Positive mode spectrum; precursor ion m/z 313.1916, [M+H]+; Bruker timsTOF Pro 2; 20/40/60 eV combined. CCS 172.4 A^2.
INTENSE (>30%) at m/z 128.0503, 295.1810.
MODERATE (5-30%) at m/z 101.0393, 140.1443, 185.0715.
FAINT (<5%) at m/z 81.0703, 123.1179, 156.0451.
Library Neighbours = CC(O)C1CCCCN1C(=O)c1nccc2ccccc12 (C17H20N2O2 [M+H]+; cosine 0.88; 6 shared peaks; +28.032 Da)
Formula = C19H24N2O2
Neutral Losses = H2O (water) to 295.1810
Smiles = CC(C)CC1(CO)CCCN1C(=O)c1nccc2ccccc12
